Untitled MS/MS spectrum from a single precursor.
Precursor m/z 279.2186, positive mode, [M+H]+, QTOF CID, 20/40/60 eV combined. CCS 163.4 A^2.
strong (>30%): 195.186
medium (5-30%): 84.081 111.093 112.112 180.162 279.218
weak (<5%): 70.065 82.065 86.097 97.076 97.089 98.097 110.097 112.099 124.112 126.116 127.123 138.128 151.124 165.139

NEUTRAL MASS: 278.2107
PRECURSOR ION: C15H27N4O+
FORMULA: C15H26N4O
SMILES: Cc1nnc(C(C)N2CCN(C3CCCC3)C(C)C2)o1
